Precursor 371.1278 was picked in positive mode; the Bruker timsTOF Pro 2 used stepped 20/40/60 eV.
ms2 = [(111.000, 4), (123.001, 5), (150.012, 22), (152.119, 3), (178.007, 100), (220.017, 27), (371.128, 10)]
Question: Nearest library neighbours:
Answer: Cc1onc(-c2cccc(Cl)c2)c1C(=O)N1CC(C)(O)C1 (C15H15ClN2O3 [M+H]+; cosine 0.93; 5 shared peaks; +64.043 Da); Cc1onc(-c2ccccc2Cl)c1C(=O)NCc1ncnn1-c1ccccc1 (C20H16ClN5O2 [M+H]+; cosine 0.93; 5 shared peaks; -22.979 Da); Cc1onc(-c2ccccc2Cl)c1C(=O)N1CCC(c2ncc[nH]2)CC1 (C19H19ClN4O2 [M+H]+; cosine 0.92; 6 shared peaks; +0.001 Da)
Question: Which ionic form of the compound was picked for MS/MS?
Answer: [M+H]+
Question: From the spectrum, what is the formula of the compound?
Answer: C19H19ClN4O2
Question: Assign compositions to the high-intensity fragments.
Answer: 220.017 C11H7ClNO2+; 178.007 C9H5ClNO+; 152.119 C8H14N3+; 150.012 C8H5ClN+; 111.000 C6H4Cl+
Question: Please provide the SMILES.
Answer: Cc1onc(-c2ccccc2Cl)c1C(=O)Nc1cc(C2CCCC2)[nH]n1
